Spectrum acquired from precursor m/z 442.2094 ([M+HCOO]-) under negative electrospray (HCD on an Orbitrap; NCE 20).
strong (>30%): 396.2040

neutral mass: 397.2114
formula: C21H27N5O3
fragments: 396.2040 C21H26N5O3-
neutral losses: CH2O2 (formic acid from the adduct) to 396.2040
smiles: c1nc(N2CCOCC2)ccc1C(=O)Nc1ccc(N2CC(C)OC(C)C2)nc1
